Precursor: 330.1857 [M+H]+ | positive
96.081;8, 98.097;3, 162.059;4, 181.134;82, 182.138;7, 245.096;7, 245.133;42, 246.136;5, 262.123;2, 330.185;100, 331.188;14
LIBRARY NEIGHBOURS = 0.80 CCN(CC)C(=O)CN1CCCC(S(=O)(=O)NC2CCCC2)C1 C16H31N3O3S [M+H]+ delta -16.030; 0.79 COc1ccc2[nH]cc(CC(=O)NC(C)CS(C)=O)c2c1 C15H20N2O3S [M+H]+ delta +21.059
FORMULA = C15H27N3O3S
GROUPS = amide, tertiary amine, sulfonamide, piperidine
SMILES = O=C(CN1CCCC(S(=O)(=O)NC2CCCC2)C1)NC1CC1
INSTRUMENT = Bruker timsTOF Pro 2
COLLISION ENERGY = 20 eV
CCS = 181.0
